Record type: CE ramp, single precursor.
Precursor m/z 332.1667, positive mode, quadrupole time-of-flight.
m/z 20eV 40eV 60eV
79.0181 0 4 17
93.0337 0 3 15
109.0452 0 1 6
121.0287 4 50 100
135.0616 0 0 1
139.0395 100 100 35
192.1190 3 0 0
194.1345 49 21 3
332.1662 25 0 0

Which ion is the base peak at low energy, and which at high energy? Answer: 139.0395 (C7H7O3+) and 121.0287 (C7H5O2+), respectively.
Adduct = [M+H]+
Fragments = 194.1345 C12H17FN+; 139.0395 C7H7O3+; 121.0287 C7H5O2+; 93.0337 C6H5O+; 79.0181 C5H3O+
Formula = C19H22FNO3
Smiles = C1CN(Cc2cc(C(=O)O)c(C)o2)CCC1Cc1ccccc1F
